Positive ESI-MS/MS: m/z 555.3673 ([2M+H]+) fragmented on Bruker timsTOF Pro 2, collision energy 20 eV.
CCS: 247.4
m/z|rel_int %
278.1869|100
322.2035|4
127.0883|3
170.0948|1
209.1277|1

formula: C15H23N3O2
smiles: O=C(NC1CC12CCCCC2)N1CC(=O)N(C2CC2)C1
